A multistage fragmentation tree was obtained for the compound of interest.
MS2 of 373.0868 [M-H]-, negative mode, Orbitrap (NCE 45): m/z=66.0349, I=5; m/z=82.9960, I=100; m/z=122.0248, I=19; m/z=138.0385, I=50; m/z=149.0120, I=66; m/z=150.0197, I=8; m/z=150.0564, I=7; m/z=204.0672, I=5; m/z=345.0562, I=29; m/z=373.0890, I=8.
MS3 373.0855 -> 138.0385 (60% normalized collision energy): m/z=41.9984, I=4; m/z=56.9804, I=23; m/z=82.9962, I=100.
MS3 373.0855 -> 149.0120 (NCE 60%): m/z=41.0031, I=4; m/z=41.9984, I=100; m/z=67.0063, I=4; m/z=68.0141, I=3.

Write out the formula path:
C18H17N2O5S- -(C11H9NO5)-> C7H8NS-
C18H17N2O5S- -(C11H14NO2S)-> C7H3NO3-
So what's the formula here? C18H18N2O5S
What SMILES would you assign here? O=C(Nc1ccc2c(c1)OCCO2)C1COCC(=O)N1Cc1cccs1
